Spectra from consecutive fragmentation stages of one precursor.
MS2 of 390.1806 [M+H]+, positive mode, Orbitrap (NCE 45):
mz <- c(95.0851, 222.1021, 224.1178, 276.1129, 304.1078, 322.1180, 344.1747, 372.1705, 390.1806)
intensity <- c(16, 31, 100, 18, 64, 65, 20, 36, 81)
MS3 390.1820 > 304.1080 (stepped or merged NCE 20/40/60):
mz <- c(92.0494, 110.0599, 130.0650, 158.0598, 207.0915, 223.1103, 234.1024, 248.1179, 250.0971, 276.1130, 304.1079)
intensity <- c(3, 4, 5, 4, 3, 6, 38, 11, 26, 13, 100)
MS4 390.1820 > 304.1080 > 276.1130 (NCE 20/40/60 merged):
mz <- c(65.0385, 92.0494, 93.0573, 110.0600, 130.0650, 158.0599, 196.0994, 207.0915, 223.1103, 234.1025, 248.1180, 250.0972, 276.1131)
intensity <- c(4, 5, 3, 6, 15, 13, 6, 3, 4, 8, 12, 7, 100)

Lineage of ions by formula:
C23H24N3O3+ -(C5H10O)-> C18H14N3O2+ -(CO)-> C17H14N3O+
1. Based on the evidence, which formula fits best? C23H23N3O3
2. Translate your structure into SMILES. CC1=CCC(C(=O)O)C(C(=O)Nc2ccc(-c3cn4cccc(C)c4n3)cc2)C1
